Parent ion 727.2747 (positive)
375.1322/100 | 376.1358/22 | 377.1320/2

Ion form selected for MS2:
[2M+Na]+
Determine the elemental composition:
C20H20N2O4
MS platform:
Bruker timsTOF Pro 2
Which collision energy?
20 eV
Collision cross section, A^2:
262.4
